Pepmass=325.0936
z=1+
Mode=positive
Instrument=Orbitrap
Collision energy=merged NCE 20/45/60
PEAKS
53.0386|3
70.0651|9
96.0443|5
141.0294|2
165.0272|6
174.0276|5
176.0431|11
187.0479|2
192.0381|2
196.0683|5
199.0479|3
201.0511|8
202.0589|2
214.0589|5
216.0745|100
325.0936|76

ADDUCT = [M+H]+
FORMULA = C11H15F3N4O2S
SMILES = CN(C1CCN(c2nccc(C(F)(F)F)n2)C1)S(C)(=O)=O
